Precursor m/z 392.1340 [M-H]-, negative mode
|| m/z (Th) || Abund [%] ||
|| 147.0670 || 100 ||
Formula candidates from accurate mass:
C18H18F3N5O2 (0.0 ppm), C10H25FN5O8P (-3.1 ppm), C12H29ClN3O7P (-4.8 ppm); 60 CHNOPSFCl formulas within 5 ppm
Identify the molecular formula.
C18H18F3N5O2
What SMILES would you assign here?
n12nc(C)cc1nccc2NC(=O)NCc1ccc(COCC(F)(F)F)cc1
What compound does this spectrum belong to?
3-{2-methylpyrazolo[1,5-a]pyrimidin-7-yl}-1-({4-[(2,2,2-trifluoroethoxy)methyl]phenyl}methyl)urea
Instrument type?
Orbitrap ID-X
Which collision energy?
NCE 30
